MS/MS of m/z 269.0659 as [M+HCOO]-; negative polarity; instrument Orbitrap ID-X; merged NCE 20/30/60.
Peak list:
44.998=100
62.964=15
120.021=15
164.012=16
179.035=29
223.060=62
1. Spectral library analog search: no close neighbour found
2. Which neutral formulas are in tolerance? C6H13ClN4O3 (+0.4 ppm), C9H14F2O2S (-2.5 ppm), C11H12O5 (-3.5 ppm); 5 CHNOPSFCl formulas within 5 ppm
3. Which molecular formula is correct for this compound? C11H12O5
4. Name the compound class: Benzopyrans / 2-benzopyrans
5. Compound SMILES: COc1cc(O)c2c(c1)C(O)C(C)OC2=O
